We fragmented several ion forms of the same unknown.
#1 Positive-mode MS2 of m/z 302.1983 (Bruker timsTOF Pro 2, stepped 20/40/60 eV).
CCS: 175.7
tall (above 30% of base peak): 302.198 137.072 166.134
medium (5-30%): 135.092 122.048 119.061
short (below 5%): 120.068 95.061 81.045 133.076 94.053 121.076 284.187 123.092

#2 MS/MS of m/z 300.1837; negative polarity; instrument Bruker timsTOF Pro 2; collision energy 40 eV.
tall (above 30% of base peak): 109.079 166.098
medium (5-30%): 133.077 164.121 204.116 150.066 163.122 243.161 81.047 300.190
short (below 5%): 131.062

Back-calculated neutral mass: 301.1910 from 302.1983 as [M+H]+, 301.1910 from 300.1837 as [M-H]-.
- Top-ranked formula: C16H23N5O
- Which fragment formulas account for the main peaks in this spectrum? from the [M+H]+ precursor, 166.134 C9H16N3+; 137.072 C7H9N2O+; 135.092 C8H11N2+; 120.068 C7H8N2+; 119.061 C7H7N2+
- Structure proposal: CC(C)c1cc(C(=O)N(C)CC2CCc3nccn3C2)n[nH]1
